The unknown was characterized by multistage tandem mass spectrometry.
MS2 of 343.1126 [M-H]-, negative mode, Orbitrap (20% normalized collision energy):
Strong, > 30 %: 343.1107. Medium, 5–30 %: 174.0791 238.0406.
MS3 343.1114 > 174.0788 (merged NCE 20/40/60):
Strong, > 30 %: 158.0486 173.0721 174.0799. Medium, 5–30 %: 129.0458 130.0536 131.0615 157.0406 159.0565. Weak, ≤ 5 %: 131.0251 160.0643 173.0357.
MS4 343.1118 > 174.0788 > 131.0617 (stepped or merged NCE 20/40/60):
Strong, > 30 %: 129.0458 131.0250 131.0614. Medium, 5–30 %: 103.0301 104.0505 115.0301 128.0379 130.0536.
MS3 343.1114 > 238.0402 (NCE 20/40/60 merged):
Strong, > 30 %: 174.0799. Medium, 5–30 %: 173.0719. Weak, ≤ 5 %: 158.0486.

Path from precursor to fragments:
C18H19N2O3S- -(C8H9O2S)-> C10H10N2O- -(C2H3O)-> C8H7N2-
C18H19N2O3S- -(C8H9)-> C10H10N2O3S-
Formula	C18H20N2O3S
Smiles	O=C1CCc2cc(NS(=O)(=O)Cc3cccc(C)c3)ccc2N1C
